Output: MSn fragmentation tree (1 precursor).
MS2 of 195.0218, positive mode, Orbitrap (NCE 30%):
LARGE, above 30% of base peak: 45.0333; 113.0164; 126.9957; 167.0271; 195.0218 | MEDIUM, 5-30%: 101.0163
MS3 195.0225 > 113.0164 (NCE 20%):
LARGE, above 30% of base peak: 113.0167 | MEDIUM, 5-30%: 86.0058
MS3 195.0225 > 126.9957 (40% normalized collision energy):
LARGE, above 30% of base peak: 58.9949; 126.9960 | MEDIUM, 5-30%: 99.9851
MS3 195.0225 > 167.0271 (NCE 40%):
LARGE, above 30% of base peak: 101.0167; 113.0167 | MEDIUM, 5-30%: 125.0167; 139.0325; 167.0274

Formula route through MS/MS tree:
C8H7N2O2S+ -(C4H2O2)-> C4H5N2S+
C8H7N2O2S+ -(C4H4O)-> C4H3N2OS+
C8H7N2O2S+ -(CO)-> C7H7N2OS+
State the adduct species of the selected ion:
[M+H-H2O]+
Molecular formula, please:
C8H8N2O3S
SMILES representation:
O=C(O)C1CC(=O)N(c2nccs2)C1
